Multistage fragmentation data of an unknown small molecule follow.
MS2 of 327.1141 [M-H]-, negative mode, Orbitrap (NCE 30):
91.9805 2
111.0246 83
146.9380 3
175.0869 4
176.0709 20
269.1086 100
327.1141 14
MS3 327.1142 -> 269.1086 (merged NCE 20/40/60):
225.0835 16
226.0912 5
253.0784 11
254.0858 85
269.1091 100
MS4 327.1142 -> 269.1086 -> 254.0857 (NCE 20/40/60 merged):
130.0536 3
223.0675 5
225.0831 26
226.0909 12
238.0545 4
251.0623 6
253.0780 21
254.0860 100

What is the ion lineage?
C18H16FN2O3- -(C2H2O2)-> C16H14FN2O- -(CH3)-> C15H11FN2O-
formula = C18H17FN2O3
smiles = CN1C(=O)CCc2cc(NC(=O)COc3ccc(F)cc3)ccc21
